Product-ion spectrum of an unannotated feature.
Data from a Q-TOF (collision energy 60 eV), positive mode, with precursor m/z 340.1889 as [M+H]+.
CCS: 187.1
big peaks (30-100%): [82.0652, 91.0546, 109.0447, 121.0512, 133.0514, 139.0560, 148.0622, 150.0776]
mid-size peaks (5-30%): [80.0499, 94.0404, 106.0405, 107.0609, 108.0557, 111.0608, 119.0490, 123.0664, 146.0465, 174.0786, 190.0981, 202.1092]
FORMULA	C17H21N7O
SMILES	C1CC(c2nc(C3CCCC3)no2)CCN1c1ccc2nncn2n1
